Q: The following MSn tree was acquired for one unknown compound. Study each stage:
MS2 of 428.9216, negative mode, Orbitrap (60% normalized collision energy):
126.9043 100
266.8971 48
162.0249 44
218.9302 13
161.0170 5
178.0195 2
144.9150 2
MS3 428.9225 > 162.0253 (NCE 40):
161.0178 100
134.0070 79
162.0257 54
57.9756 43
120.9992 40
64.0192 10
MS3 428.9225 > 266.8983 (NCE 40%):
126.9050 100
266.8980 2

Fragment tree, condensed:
C14H10IN2O2S2- -(C6H4IO2S)-> C8H6N2S-
C14H10IN2O2S2- -(C8H6N2S)-> C6H4IO2S-
Q: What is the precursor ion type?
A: [M-H]-
Q: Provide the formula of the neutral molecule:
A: C14H11IN2O2S2
Q: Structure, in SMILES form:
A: Cc1cccc2sc(NS(=O)(=O)c3ccc(I)cc3)nc12
